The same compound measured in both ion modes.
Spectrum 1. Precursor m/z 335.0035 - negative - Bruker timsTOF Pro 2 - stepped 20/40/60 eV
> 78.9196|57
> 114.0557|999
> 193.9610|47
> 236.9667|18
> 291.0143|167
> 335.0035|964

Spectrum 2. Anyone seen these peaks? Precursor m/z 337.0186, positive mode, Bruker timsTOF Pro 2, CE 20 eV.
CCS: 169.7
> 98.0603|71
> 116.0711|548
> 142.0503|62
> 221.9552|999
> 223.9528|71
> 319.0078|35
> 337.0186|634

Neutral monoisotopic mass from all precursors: 336.0108 from 335.0035 as [M-H]-; 336.0113 from 337.0186 as [M+H]+.
Q: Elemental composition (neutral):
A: C14H13BrN2O3
Q: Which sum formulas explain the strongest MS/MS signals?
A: from the [M-H]- precursor, 291.0143 C13H12BrN2O-, 193.9610 C8H5BrN-, 114.0557 C5H8NO2-, 78.9196 Br-
Q: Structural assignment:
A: O=C(O)C1CCN(C(=O)c2c[nH]c3ccc(Br)cc23)C1
